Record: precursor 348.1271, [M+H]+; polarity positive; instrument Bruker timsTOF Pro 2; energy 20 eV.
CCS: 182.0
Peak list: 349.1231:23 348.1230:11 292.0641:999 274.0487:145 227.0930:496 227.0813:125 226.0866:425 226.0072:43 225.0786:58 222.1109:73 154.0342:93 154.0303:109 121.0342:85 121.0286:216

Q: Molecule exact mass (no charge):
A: 347.1191
Q: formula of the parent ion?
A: C18H22NO4S+
Q: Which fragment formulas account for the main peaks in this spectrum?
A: 292.0641 C14H14NO4S+, 227.0930 C14H13NO2+, 226.0866 C14H12NO2+, 225.0786 C14H11NO2+, 154.0342 C7H8NOS+, 121.0286 C7H5O2+
Q: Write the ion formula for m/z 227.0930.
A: C14H13NO2+
Q: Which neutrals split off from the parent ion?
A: C4H8 (butene) to 292.0641
Q: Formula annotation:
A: C18H21NO4S
Q: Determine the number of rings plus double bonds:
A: 9
Q: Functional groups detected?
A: amide; phenol; benzene ring
Q: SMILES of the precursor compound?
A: CC(C)(C)S(=O)(=O)Cc1cccc(NC(=O)c2ccccc2O)c1
